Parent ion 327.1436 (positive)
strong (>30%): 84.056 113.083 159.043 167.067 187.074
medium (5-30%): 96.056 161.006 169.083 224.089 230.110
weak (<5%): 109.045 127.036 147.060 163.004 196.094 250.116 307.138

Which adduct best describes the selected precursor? [M+H]+. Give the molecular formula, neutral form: C15H17F3N4O. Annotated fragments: 224.089 C12H12F2NO+, 187.074 C10H10F3+, 113.083 C4H9N4+, 84.056 C3H6N3+. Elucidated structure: Cn1cnnc1CNC(=O)C(C)(C)c1cccc(C(F)(F)F)c1. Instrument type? Bruker timsTOF Pro 2. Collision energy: 40 eV. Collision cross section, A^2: 170.4.
